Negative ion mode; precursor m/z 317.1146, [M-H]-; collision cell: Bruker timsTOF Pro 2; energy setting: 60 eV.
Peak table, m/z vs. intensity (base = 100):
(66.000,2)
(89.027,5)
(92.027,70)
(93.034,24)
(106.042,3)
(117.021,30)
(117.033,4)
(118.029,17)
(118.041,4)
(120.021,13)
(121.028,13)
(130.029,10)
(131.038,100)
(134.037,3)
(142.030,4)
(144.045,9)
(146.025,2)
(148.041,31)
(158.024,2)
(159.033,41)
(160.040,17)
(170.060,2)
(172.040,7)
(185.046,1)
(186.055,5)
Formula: C16H18N2O5
Groups: carboxylic acid; methoxy; tertiary amine; benzene ring; morpholine
Smiles: o1c(-c2ccc(OC)cc2)cnc1CN1CCOCC1C(=O)O
